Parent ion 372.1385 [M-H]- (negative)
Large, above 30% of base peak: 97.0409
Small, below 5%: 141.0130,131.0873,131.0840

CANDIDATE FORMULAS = C19H23N3O3S (-0.6 ppm), C17H25FNO5P (+0.9 ppm), C22H19N3O3 (+8.4 ppm); 85 CHNOPSFCl formulas within 10 ppm
FORMULA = C19H23N3O3S
PRECURSOR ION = C19H22N3O3S-
FRAGMENTS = 97.0409 C4H5N2O-
SMILES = Cc1cc(NC(=O)CSCC(=O)N2CCCC2c2ccccc2C)no1
INSTRUMENT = Bruker timsTOF Pro 2
COLLISION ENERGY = 40 eV
CCS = 188.0
